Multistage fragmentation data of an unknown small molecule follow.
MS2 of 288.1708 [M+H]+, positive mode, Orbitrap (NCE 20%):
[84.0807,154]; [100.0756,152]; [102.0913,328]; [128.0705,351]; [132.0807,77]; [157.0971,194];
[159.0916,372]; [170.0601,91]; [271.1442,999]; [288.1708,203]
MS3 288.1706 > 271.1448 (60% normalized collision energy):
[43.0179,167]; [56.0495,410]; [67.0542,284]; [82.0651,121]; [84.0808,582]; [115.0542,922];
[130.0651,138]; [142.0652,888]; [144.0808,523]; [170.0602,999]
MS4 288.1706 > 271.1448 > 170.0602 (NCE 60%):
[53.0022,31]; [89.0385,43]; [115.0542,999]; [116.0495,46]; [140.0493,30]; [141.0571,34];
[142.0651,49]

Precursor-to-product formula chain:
C16H22N3O2+ -(H3N)-> C16H19N2O2+ -(C5H11NO)-> C11H8NO+
FORMULA: C16H21N3O2
SMILES: C(N)(Cc1c[nH]c2ccccc12)C(=O)N1CCCC(O)C1
